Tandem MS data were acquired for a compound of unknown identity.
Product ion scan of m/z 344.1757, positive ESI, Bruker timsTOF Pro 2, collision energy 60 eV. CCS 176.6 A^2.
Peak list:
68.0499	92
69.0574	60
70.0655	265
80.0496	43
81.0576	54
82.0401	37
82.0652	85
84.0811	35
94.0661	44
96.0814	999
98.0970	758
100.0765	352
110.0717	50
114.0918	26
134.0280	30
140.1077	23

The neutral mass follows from [M+H]+ as 344.1757 - 1.0073 = 343.1684 Da.
formula_candidates=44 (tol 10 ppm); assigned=C14H25N5O3S; error=+1.8 ppm; rdbe=5
Major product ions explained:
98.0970 C6H12N+, loss of C8H14N4O3S
96.0814 C6H10N+, loss of C8H16N4O3S
82.0652 C5H8N+, loss of C9H18N4O3S
70.0655 C4H8N+, loss of C10H18N4O3S
68.0499 C4H6N+, loss of C10H20N4O3S
Candidate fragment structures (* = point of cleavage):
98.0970 *CN1CCCC(*)C1
96.0814 *CN1CCCC(*)C1
82.0652 *C1CCCN(*)C1
This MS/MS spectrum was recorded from O=S(=O)(C1CCCN(Cc2ncnn2CC)C1)N1CCOCC1, which has the formula C14H25N5O3S.
